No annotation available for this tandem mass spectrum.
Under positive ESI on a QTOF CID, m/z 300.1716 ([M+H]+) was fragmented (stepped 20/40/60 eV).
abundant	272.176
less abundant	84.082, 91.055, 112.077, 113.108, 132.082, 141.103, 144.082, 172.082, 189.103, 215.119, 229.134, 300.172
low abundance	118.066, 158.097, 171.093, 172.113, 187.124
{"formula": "C17H21N3O2", "name": "3,3-dimethyl-4-{[3-(4-methylphenyl)-1,2-oxazol-5-yl]methyl}piperazin-2-one", "smiles": "Cc1ccc(-c2cc(CN3CCNC(=O)C3(C)C)on2)cc1"}
